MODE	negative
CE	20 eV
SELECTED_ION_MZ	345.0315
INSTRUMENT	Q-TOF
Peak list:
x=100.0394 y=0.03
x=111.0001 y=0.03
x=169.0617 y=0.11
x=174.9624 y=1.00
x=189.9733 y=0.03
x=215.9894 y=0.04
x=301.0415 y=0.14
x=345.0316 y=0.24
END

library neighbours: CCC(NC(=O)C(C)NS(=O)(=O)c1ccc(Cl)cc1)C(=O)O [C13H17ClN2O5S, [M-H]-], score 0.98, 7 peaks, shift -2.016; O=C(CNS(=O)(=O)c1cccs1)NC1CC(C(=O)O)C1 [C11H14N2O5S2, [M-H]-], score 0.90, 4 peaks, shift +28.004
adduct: [M-H]-
candidate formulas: C13H15ClN2O5S (-0.7 ppm), C12H12F2N4O2S2 (+5.2 ppm), C9H16ClF5N2S2 (+7.0 ppm), C16H11ClN2O5 (+9.0 ppm); 135 CHNOPSFCl formulas within 10 ppm
formula: C13H15ClN2O5S
fragments: 301.0415 C12H14ClN2O3S-, 215.9894 C8H7ClNO2S-, 189.9733 C6H5ClNO2S-, 174.9624 C6H4ClO2S-, 169.0617 C7H9N2O3-
smiles: CC(NS(=O)(=O)c1ccc(Cl)cc1)C(=O)NC1(C(=O)O)CC1
